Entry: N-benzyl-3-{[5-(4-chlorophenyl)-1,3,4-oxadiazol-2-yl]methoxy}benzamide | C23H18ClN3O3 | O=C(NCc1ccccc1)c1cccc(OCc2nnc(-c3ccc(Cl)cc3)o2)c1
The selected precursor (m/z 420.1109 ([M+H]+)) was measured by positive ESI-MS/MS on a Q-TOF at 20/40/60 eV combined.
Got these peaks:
91.055:100 C7H7+|420.112:26 C23H19ClN3O3+|313.037:25 C16H10ClN2O3+|138.995:23|137.016:5|111.000:4 C6H4Cl+
